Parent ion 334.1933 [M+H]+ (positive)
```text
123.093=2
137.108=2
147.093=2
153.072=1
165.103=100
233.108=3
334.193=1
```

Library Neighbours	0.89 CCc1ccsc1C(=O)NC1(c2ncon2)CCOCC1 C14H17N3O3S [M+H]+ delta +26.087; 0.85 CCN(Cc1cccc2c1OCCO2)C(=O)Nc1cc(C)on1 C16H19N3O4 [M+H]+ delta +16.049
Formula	C18H24FN3O2
Smiles	COc1ccc(CCNCC2CCOC2c2cnn(C)c2)cc1F
Instrument	Bruker timsTOF Pro 2
Collision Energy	20 eV
Ccs	254.4
